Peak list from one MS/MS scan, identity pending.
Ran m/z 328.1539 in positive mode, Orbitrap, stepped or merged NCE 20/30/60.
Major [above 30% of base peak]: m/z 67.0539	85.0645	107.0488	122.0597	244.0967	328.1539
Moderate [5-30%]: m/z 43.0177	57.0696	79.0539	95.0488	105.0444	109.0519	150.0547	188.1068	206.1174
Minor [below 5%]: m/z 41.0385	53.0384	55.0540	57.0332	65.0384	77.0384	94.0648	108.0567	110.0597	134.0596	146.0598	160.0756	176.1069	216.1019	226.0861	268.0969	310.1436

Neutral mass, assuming [M+H]+: 328.1539 - 1.0073 = 327.1466 Da.
Only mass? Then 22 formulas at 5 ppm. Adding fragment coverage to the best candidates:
C14H22ClN5O2 +1.3 ppm, 99%
C19H21NO4 -1.3 ppm, 99%
C13H22N5O3P +1.8 ppm, 99%
C12H18FN7O3 +3.4 ppm, 99%
C12H21N7O2S -3.4 ppm, 100%
Tie-break: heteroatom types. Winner C19H21NO4 (-1.3 ppm, RDBE 10); runner-up C12H21N7O2S needs more element kinds.
Fragment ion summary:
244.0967 C14H14NO3+, loss of C5H8O
122.0597 C7H8NO+, loss of C12H14O3
107.0488 C7H7O+, loss of C12H15NO3
85.0645 C5H9O+, loss of C14H13NO3
67.0539 C5H7+, loss of C14H15NO4
Parts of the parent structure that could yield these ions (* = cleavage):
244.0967 *Oc1cccc(NC(=O)COc2ccccc2)c1
122.0597 *COc1cccc(N*)c1
107.0488 *COc1ccccc1
85.0645 *CC1CCCO1
Structure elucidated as O=C(COc1ccccc1)Nc1cccc(OCC2CCCO2)c1; its formula is C19H21NO4.
